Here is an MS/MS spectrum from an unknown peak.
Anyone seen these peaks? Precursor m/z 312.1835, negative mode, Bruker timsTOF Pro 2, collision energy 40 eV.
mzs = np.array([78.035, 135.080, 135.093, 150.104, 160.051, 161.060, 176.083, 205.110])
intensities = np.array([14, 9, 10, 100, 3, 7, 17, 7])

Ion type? [M-H]-. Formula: C17H23N5O. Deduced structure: CC(c1cccnc1)N(C)C(=O)Nc1cnc(C(C)(C)C)nc1.
